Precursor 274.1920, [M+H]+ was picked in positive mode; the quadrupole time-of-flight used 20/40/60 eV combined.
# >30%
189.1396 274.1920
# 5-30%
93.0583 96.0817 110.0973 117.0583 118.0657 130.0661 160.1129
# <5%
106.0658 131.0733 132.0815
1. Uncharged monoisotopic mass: 273.1841
2. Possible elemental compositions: C13H24FN3O2 (-1.9 ppm), C16H23N3O (+2.2 ppm), C14H28NO2P (-3.8 ppm), C11H23F4N3 (+7.0 ppm); 6 CHNOPSFCl formulas within 10 ppm
3. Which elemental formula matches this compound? C16H23N3O
4. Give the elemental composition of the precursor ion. C16H24N3O+
5. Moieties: amide, tertiary amine, pyridine, pyrrolidine
6. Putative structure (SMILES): O=C(CN1CCCC1CCc1ccccn1)NC1CC1
7. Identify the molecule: N-cyclopropyl-2-[(2S)-2-[2-(pyridin-2-yl)ethyl]pyrrolidin-1-yl]acetamide
